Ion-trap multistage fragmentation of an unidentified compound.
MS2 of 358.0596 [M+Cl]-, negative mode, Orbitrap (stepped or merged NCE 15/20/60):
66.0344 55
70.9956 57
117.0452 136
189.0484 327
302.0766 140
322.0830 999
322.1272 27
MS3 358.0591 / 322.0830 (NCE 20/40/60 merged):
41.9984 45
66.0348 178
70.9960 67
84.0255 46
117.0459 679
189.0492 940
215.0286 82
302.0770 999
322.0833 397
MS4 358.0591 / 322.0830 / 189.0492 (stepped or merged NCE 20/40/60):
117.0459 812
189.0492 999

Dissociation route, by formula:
C15H15ClF2N3OS-, minus ClH gives C15H14F2N3OS-, minus C5H5F2NO gives C10H9N2S-
Q: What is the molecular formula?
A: C15H15F2N3OS
Q: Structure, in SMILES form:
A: Cc1csc(-c2ccc(NC(=O)N3CCC(F)(F)C3)cc2)n1
